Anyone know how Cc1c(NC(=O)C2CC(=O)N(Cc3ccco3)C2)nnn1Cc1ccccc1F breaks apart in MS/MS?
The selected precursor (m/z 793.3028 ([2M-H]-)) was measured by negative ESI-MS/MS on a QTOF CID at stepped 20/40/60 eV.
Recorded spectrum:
peaks = {396.1479: (999, "C20H19FN5O3-"), 368.1422: 112, 348.1359: 65, 157.0772: (54, "C10H9N2-"), 130.0648: 31}
CCS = 274.3
